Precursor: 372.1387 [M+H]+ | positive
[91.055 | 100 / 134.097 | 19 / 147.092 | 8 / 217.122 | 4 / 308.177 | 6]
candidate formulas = C19H21N3O3S (+2.9 ppm), C11H17N9O6 (+3.4 ppm), C11H17F4N7O3 (-4.0 ppm); 93 CHNOPSFCl formulas within 10 ppm
formula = C19H21N3O3S
diagnostic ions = 91.055 = benzyl/tropylium
smiles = CCc1ccc(-c2noc(C(C)NS(=O)(=O)Cc3ccccc3)n2)cc1
instrument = Bruker timsTOF Pro 2
collision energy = 20/40/60 eV combined
ccs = 188.1
